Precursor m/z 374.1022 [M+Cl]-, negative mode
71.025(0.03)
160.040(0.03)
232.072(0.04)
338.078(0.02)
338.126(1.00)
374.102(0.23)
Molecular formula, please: C17H17N5O3
Can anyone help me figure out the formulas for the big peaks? 338.126 C17H16N5O3-
Predicted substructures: amide; benzene ring
In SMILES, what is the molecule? Cn1cccc1-c1noc(CNC(=O)CNC(=O)c2ccccc2)n1
Instrument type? Orbitrap ID-X
Energy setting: NCE 15%
